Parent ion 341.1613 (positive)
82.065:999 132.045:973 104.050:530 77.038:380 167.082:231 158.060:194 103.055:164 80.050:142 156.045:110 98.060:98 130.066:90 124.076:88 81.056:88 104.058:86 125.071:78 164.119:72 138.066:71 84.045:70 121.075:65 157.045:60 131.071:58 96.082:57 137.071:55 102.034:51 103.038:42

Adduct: [M+H]+
Candidate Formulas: C18H20N4O3 (+1.4 ppm), C10H24N6O5S (+3.3 ppm), C18H23ClF2N2 (+6.6 ppm); 52 CHNOPSFCl formulas within 10 ppm
Formula: C18H20N4O3
Groups: nitrile; urea; benzene ring
Smiles: Cc1noc(C)c1C(C)NC(=O)N1CC(Oc2ccc(C#N)cc2)C1
Instrument: Bruker timsTOF Pro 2
Collision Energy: 60 eV
Ccs: 266.4
